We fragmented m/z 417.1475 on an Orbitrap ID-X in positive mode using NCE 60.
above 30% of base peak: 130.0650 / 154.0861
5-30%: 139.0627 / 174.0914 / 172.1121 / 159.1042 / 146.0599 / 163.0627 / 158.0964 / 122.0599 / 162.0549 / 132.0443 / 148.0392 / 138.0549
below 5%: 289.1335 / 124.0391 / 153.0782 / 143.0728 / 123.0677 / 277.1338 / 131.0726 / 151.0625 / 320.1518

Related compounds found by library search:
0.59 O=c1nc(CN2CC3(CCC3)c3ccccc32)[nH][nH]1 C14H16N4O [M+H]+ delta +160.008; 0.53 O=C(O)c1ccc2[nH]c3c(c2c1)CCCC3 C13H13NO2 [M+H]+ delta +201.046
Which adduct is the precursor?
[M+H]+
Which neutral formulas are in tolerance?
C21H24N2O5S (-0.9 ppm), C27H22F2S (-1.9 ppm), C22H25FN2OS2 (+2.4 ppm), C23H25ClO5 (+2.8 ppm), C16H27F3N2O3S2 (-3.1 ppm); 100 CHNOPSFCl formulas within 5 ppm
Neutral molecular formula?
C21H24N2O5S
Equivalents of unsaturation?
11
Contained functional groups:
amide, sulfone, methoxy, benzene ring, indole
Can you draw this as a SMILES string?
CCCn1cc(S(=O)(=O)CC(=O)Nc2ccc(OC)cc2OC)c2ccccc21
